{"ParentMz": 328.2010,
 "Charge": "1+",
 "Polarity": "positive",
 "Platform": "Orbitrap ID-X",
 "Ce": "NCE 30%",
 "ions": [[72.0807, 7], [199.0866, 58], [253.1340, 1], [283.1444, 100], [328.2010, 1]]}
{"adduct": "[M+H]+", "formula": "C19H25N3O2", "smiles": "c1cccc2ccc(C(=O)N(CCN(C)C)C3CCOCC3)nc12"}
